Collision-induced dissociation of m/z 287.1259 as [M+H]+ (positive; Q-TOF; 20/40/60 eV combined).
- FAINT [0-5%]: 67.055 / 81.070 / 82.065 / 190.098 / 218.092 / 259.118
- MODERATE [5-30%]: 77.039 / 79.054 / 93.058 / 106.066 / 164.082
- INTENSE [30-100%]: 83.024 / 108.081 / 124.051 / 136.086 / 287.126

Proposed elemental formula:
C13H14N6O2
Structure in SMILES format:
Cc1nc(-c2noc(C3CCc4nnn(C)c4C3)n2)co1
What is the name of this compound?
1-methyl-6-[3-(2-methyl-1,3-oxazol-4-yl)-1,2,4-oxadiazol-5-yl]-4,5,6,7-tetrahydro-1H-1,2,3-benzotriazole
